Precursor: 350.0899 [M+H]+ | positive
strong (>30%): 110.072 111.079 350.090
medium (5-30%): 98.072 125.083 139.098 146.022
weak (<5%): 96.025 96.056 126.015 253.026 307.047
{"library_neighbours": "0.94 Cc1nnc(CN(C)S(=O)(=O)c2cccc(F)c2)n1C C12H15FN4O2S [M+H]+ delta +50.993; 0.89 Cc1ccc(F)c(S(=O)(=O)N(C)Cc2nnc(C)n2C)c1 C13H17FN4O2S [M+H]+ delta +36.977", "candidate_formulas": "C11H17Cl2N7O2 (+1.6 ppm), C12H14F3N5O2S (+1.7 ppm), C13H23Cl2F2NOS (-5.5 ppm), C14H17F2NO5S (+8.8 ppm); 101 CHNOPSFCl formulas within 10 ppm", "formula": "C12H14F3N5O2S", "fragments": "146.022 C6H3F3N+; 139.098 C6H11N4+; 125.083 C5H9N4+; 110.072 C5H8N3+; 98.072 C4H8N3+", "groups": "sulfonamide; pyridine; trifluoromethyl", "smiles": "n1cc(S(=O)(=O)N(C)Cc2nnc(C)n2C)ccc1C(F)(F)F", "instrument": "Bruker timsTOF Pro 2", "collision_energy": "stepped 20/40/60 eV", "ccs": "176.1"}
